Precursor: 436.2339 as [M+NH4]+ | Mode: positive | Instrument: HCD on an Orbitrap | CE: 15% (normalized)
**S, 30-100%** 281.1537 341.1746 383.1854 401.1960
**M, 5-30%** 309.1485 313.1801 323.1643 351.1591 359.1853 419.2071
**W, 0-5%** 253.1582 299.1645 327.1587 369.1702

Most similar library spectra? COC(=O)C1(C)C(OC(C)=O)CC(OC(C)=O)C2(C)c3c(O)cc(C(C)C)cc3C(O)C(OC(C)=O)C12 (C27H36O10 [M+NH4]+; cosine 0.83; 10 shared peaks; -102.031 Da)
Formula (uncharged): C23H30O7
Elemental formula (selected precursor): C23H34NO7+
Give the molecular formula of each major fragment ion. 401.1960 C23H29O6+, 383.1854 C23H27O5+, 341.1746 C21H25O4+, 323.1643 C21H23O3+, 281.1537 C19H21O2+
Which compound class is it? Lipids and lipid-like molecules > Prenol lipids > Diterpenoids
What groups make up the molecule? ester, ketone, phenol, alcohol, methoxy, benzene ring
Which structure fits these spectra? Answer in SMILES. CC(C)c1cc(O)c2c(c1)C(O)C(OC(C)=O)C1C(C)(C(=O)OC)CCC(=O)C21C
